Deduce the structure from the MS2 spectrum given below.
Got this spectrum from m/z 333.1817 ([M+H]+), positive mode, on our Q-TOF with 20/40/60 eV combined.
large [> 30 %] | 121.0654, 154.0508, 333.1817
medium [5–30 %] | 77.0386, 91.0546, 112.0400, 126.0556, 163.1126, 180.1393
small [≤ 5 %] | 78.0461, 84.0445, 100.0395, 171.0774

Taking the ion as [M+H]+, the neutral mass is 333.1817 - 1.0073 = 332.1744 Da.
Searched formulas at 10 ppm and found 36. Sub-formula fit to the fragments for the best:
C11H24N8O2S +0.4 ppm, 98%
C15H25FN2O5 -1.0 ppm, 98%
C18H24N2O4 +2.5 ppm, 98%
C11H21FN8O3 +7.1 ppm, 100%
Tie-break: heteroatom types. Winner C18H24N2O4 (+2.5 ppm, RDBE 8); runner-up C11H21FN8O3 needs more element kinds.
Working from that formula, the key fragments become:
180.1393 C11H18NO+, loss of C7H7NO3
154.0508 C7H8NO3+, loss of C11H17NO
126.0556 C6H8NO2+, loss of C12H17NO2
121.0654 C8H9O+, loss of C10H16N2O3; methoxybenzyl
112.0400 C5H6NO2+, loss of C13H19NO2
Substructures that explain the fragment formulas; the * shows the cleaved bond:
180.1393 *NC(C)CCc1ccc(OC)cc1
154.0508 *C(=O)CCN1C(=O)CCC1=O
126.0556 *CCN1C(=O)CCC1=O
121.0654 *Cc1ccc(OC)cc1
Confirmed: COc1ccc(CCC(C)NC(=O)CCN2C(=O)CCC2=O)cc1 (C18H24N2O4).
